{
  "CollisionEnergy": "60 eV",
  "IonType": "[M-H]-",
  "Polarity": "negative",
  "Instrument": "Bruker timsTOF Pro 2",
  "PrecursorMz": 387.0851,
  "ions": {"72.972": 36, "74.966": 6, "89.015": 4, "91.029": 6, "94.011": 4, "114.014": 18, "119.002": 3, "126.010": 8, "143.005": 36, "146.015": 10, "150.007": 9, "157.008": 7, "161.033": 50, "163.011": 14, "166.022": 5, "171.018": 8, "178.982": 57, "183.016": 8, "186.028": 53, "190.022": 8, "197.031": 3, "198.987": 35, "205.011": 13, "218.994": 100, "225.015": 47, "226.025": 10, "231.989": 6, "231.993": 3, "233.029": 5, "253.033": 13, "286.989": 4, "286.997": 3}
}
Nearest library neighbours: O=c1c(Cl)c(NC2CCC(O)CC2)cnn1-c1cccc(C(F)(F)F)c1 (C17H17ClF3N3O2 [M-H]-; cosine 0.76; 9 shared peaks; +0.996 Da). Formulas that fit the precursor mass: C19H17F5OS (+0.9 ppm), C15H17FN2O9 (+1.5 ppm), C16H13FN6O5 (-2.0 ppm), C16H16ClF3N4O2 (+2.5 ppm); 182 CHNOPSFCl formulas within 10 ppm. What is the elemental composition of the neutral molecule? C16H16ClF3N4O2. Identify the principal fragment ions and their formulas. 286.997 C10H3ClF3N4O-. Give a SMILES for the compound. O=c1c(Cl)c(NC2CCC(O)CC2)cnn1-c1ccc(C(F)(F)F)cn1. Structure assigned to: 4-chloro-5-[(4-hydroxycyclohexyl)amino]-2-[5-(trifluoromethyl)pyridin-2-yl]-2,3-dihydropyridazin-3-one.
